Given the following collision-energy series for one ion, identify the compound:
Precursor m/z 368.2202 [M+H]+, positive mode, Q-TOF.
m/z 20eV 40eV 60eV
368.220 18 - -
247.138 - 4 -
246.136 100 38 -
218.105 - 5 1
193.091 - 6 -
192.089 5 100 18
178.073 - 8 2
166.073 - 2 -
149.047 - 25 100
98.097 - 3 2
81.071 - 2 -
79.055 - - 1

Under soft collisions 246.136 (C12H16N5O+) leads; under hard collisions 149.047 (C6H5N4O+) leads.
Write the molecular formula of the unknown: C19H25N7O
In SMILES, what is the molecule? CN(Cc1ccccn1)C1CCCN(c2nc3c(cnn3C)c(=O)[nH]2)CC1
